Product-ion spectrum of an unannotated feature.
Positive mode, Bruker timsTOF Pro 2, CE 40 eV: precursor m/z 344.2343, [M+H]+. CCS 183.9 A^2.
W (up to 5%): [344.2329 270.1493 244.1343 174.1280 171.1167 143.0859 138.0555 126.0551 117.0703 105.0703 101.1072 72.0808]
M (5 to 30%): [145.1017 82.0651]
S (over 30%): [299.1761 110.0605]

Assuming [M+H]+, what neutral mass results? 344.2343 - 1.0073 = 343.2270 Da.
Accurate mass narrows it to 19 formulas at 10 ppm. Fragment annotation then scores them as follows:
C17H30FN3O3 -0.3 ppm, 87%
C18H34NO3P -1.8 ppm, 86%
C20H29N3O2 +3.0 ppm, 100%
C13H26FN9O +7.5 ppm, 96%
Preferred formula C20H29N3O2 -- +3.0 ppm, RDBE 8, strongest fragment support.
Product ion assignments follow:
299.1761 C18H23N2O2+, loss of dimethylamine or ethylamine (C2H7N)
174.1280 C12H16N+, loss of C8H14N2O2
145.1017 C11H13+, loss of C9H17N3O2
110.0605 C6H8NO+, loss of C14H22N2O
105.0703 C8H9+, loss of C12H21N3O2
82.0651 C5H8N+, loss of C15H22N2O2
Observed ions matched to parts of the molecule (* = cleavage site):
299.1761 *CCN1CC(C(=O)N2CCCC2c2ccccc2C)CC1=O
145.1017 *CCCC(*)c1ccccc1C
110.0605 *CCN1CC(*)CC1=O
105.0703 *C(*)c1ccccc1C
Formula C20H29N3O2 - structure Cc1ccccc1C1CCCN1C(=O)C1CC(=O)N(CCN(C)C)C1.
Mirror-image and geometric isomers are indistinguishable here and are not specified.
